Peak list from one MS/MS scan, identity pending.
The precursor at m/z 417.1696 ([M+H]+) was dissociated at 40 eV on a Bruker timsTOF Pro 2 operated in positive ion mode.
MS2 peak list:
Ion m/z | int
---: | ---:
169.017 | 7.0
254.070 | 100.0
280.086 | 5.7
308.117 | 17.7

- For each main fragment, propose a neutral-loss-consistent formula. 308.117 C15H19ClN3O2+, 280.086 C13H15ClN3O2+, 254.070 C11H13ClN3O2+, 169.017 C7H6ClN2O+
- Elemental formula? C21H25ClN4O3
- rdbe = 11
- Substructures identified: amide, pyridine, piperidine, morpholine, aryl chloride
- SMILES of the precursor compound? Cc1ccnc(OC2CCN(c3ncc(C(=O)N4CCOCC4)cc3Cl)CC2)c1
